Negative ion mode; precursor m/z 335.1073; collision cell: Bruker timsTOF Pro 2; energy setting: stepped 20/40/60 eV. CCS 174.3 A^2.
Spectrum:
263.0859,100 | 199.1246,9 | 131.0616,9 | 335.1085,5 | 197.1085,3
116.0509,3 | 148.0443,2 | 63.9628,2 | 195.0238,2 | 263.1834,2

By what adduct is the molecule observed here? [M-H]-. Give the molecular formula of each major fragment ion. 263.0859 C13H15N2O2S-. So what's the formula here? C16H20N2O4S. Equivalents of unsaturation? 8. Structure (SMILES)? N#CCc1cccc(S(=O)(=O)N(CCC(=O)O)C2CCCC2)c1. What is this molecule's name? 3-[N-cyclopentyl-3-(cyanomethyl)benzenesulfonamido]propanoic acid.
